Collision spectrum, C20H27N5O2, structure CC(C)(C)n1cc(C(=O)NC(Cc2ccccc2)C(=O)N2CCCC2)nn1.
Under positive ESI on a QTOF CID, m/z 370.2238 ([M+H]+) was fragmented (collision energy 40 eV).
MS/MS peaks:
high (above 30% of base peak)	142.0655 215.0932 72.0814 159.0922 160.0761 187.0874 115.0548
mid (5-30%)	132.0813
